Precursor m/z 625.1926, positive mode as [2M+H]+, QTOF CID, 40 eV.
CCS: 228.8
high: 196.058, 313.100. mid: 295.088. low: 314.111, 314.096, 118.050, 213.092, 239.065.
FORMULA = C14H14F2N2O4
GROUPS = carboxylic acid; amide; lactam; benzene ring; aryl fluoride
SMILES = CC(C(=O)O)C(=O)NC1CC(=O)N(c2c(F)cccc2F)C1
